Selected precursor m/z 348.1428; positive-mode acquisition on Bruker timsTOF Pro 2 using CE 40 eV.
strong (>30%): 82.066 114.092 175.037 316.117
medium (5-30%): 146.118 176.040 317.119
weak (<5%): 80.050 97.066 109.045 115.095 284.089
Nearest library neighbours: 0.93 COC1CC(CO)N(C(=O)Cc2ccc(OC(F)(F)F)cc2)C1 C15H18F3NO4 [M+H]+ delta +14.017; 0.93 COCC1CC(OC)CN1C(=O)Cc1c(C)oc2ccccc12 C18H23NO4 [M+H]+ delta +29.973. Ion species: [M+H]+. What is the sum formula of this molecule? C16H20F3NO4. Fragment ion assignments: 316.117 C15H17F3NO3+; 175.037 C8H6F3O+; 146.118 C7H16NO2+; 114.092 C6H12NO+; 82.066 C5H8N+. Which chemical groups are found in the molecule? amide; methoxy; benzene ring; pyrrolidine; trifluoromethyl. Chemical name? 1-[(2S,4R)-4-methoxy-2-(methoxymethyl)pyrrolidin-1-yl]-2-[4-(trifluoromethoxy)phenyl]ethan-1-one. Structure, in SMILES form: COCC1CC(OC)CN1C(=O)Cc1ccc(OC(F)(F)F)cc1.
